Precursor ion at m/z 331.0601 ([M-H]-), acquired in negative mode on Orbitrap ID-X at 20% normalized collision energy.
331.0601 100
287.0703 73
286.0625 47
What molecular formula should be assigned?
C20H12O5
Annotated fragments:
287.0703 C19H11O3-; 286.0625 C19H10O3-
Losses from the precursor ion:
CO2 (carbon dioxide) to 287.0703
Chemical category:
1-benzopyrans
Structural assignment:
O=C1OC2(c3ccc(O)cc3Oc3cc(O)ccc32)c2ccccc21
Exam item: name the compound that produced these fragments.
fluorescein
